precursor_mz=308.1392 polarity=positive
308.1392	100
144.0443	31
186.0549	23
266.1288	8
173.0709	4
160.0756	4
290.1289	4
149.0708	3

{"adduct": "[M+H]+", "candidate_formulas": "C18H17N3O2 (-0.5 ppm), C9H19FN7O2P (-0.9 ppm), C10H19ClFN7O (-1.4 ppm), C12H23Cl2N5 (-3.7 ppm), C15H18FN3O3 (-4.2 ppm); 16 CHNOPSFCl formulas within 5 ppm", "formula": "C18H17N3O2", "fragments": "266.1288 C16H16N3O+, 186.0549 C11H8NO2+, 173.0709 C10H9N2O+, 160.0756 C10H10NO+, 144.0443 C9H6NO+", "smiles": "Cc1cc(C)nc(NC(=O)c2c(-c3ccccc3)noc2C)c1", "instrument": "Orbitrap ID-X", "collision_energy": "NCE 20%"}
